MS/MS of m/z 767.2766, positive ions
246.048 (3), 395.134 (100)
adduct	[2M+Na]+
neutral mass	372.1434
formula	C18H20N4O5
fragments	246.048 C9H9N3NaO4+
groups	carboxylic acid; amide; lactam; methoxy; benzene ring; pyrazole
smiles	c1cc(NC(=O)C2CC(=O)N(Cc3ccc(OC)cc3)C2)nn1CC(=O)O
instrument	Bruker timsTOF Pro 2
collision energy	20/40/60 eV combined
ccs	245.1
